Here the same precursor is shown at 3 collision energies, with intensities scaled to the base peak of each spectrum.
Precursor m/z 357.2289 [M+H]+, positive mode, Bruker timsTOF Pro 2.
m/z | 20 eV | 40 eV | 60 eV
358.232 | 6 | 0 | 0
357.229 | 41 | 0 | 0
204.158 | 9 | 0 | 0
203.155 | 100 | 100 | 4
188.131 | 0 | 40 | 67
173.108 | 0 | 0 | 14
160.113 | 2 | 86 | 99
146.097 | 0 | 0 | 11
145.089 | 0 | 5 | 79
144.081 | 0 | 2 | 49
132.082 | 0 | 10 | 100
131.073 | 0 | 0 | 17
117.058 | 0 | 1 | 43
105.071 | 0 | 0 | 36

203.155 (C13H19N2+) is most intense at low collision energy but is overtaken by 132.082 (C9H10N+) at high collision energy.
fragments	203.155 C13H19N2+, 188.131 C12H16N2+, 173.108 C11H13N2+, 160.113 C11H14N+, 146.097 C10H12N+, 145.089 C10H11N+, 144.081 C10H10N+, 132.082 C9H10N+
formula	C20H28N4O2
name	1-(2,6-dimethylphenyl)-4-{[5-(oxan-3-yl)-1,3,4-oxadiazol-2-yl]methyl}piperazine
smiles	Cc1cccc(C)c1N1CCN(Cc2nnc(C3CCCOC3)o2)CC1
